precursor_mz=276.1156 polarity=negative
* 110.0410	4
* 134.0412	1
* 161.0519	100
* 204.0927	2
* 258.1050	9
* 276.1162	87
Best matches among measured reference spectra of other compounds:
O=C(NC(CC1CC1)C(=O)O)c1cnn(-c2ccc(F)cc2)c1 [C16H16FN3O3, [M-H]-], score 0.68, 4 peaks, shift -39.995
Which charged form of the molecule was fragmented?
[M-H]-
Composition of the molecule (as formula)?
C14H16FN3O2
Fragmentation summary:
258.1050 C14H13FN3O-; 161.0519 C9H6FN2-
Rings/DBs:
8
In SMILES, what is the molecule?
CN(CCC(=O)O)Cc1ccn(-c2cccc(F)c2)n1
Compound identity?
3-({[1-(3-fluorophenyl)-1H-pyrazol-3-yl]methyl}(methyl)amino)propanoic acid
Instrument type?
Bruker timsTOF Pro 2
Energy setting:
20 eV
CCS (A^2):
173.4
